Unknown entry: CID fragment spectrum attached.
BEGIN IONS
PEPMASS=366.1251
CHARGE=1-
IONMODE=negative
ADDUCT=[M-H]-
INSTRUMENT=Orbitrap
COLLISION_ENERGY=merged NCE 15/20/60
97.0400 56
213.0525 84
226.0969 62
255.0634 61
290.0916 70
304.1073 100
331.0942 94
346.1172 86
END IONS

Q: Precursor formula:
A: C20H17FN3O3-
Q: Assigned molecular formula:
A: C20H18FN3O3
Q: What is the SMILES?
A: Cc1cc(NC(=O)C(Cc2ccccc2)NC(=O)c2ccccc2F)no1
